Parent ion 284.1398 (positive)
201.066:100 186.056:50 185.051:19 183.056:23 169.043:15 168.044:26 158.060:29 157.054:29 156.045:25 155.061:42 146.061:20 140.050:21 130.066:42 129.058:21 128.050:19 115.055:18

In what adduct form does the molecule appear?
[M+H]+
What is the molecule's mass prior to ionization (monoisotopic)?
283.1321
Formula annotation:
C16H17N3O2
Identify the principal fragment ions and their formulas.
158.060 C10H8NO+; 157.054 C10H7NO+; 156.045 C10H6NO+; 146.061 C9H8NO+; 130.066 C9H8N+; 129.058 C9H7N+; 128.050 C9H6N+; 115.055 C9H7+
Suggested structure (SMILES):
Cc1ncncc1C(=O)N1CC(C)(C)Oc2ccccc21
Instrument:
Bruker timsTOF Pro 2
CE:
60 eV
Collision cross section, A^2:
166.4
